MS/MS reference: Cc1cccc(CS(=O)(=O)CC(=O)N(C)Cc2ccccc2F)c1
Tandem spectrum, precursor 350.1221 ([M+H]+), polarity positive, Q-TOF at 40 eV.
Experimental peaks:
ABUNDANT (30-100%): 105.070, 109.045
LESS ABUNDANT (5-30%): 77.039, 79.054, 213.108
LOW ABUNDANCE (0-5%): 103.054, 183.061, 193.102, 198.084
Collision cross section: 173.9
